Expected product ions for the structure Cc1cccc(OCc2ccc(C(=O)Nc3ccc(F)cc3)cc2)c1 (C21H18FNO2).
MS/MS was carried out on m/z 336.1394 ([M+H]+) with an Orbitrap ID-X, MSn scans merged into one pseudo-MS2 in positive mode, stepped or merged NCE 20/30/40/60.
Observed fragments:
```
336.1388/23
229.0898/28
228.0820/37
200.0869/11
185.0750/4
185.0634/3
118.0411/80
90.0463/100
89.0385/22
64.0307/3
63.0228/11
```
